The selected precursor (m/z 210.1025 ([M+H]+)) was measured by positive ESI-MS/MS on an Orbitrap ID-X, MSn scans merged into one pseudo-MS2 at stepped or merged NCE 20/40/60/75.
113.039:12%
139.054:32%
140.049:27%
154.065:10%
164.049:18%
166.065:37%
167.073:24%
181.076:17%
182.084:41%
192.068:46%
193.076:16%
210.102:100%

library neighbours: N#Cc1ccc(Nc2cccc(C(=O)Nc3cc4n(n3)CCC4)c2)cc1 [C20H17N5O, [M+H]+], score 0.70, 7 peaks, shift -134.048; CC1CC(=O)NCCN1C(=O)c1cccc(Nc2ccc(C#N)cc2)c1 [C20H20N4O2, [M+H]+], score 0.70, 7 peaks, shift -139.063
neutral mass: 209.0953
candidate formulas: C13H11N3 (-0.4 ppm), C5H15N5O2S (+2.8 ppm)
formula: C13H11N3
fragments: 193.076 C13H9N2+, 192.068 C13H8N2+
smiles: c12cc(N)ccc1cc1ccc(N)cc1n2
name: Proflavine
